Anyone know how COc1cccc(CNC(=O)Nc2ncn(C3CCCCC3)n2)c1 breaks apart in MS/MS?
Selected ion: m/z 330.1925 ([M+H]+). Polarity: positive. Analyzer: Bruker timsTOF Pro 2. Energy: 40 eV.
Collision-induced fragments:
ion 77.039: 0.04
ion 85.051: 0.06
ion 91.055: 0.14
ion 111.031: 0.03
ion 121.066: 1.00
